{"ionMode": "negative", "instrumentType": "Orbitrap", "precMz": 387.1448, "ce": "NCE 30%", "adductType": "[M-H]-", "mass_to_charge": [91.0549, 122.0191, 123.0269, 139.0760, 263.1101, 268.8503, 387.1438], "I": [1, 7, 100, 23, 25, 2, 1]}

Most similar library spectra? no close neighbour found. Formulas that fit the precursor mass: C22H28O2S2 (-2.6 ppm), C14H30ClFN4OS2 (-3.3 ppm), C15H25F4N2O3P (-4.7 ppm); 58 CHNOPSFCl formulas within 5 ppm. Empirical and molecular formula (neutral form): C22H28O2S2. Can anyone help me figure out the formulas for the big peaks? 263.1101 C15H19O2S-; 139.0760 C8H11O2-; 123.0269 C7H7S-; 122.0191 C7H6S-. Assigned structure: c1cccc(CSC(CCCCC(=O)O)CCSCc2ccccc2)c1.
